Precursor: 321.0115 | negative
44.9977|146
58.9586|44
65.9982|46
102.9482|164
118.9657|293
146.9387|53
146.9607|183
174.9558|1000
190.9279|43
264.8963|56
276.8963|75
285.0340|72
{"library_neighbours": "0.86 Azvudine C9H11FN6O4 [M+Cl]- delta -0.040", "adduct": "[M+Cl]-", "candidate_formulas": "C10H13ClF2O5 (+0.5 ppm), C9H5F3N6O2 (-1.8 ppm), C11H8F6O2 (-2.6 ppm), C14H10N2O3S (+3.1 ppm), C13H12ClFO4 (+4.5 ppm); 23 CHNOPSFCl formulas within 5 ppm", "formula": "C14H10N2O3S", "fragments": "285.0340 C14H9N2O3S-; 44.9977 CHO2-", "groups": "ester; ketone; methoxy; benzene ring; indole; thiazole", "smiles": "c1cccc2[nH]cc(C(=O)c3nc(C(=O)OC)cs3)c12", "instrument": "Orbitrap ID-X", "collision_energy": "stepped or merged NCE 15/20/60"}
